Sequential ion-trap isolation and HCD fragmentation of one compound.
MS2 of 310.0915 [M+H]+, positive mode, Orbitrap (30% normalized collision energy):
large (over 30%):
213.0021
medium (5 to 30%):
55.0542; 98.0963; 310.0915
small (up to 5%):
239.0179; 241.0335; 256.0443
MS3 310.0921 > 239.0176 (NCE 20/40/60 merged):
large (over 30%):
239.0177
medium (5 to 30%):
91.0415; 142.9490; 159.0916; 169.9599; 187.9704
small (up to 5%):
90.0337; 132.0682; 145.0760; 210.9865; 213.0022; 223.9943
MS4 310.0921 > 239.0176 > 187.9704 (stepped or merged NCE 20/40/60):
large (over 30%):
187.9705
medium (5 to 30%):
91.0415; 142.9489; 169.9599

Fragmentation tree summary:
C14H21BrN3+ -(C4H9N)-> C10H12BrN2+
1. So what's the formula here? C14H20BrN3
2. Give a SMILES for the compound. Cc1nc(N2CCN(CC3CC3)CC2)ccc1Br
